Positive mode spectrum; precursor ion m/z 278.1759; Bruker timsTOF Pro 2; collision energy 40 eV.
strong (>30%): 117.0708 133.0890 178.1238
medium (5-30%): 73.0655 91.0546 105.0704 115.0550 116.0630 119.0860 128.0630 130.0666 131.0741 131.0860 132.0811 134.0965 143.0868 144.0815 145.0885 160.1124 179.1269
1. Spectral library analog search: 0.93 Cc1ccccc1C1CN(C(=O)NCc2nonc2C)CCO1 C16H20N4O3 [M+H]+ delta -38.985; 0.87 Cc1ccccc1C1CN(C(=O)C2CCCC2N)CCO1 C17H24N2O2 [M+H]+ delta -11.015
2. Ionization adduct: [M+H]+
3. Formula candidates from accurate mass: C13H24FNO4 (-1.1 ppm), C16H23NO3 (+3.0 ppm), C14H25F2NS (+3.8 ppm), C9H20FN7O2 (+8.6 ppm), C13H27NO3S (-9.2 ppm); 9 CHNOPSFCl formulas within 10 ppm
4. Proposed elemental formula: C16H23NO3
5. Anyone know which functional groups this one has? amide, alcohol, benzene ring, morpholine
6. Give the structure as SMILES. Cc1ccccc1C1CN(C(=O)C(C)(C)CO)CCO1
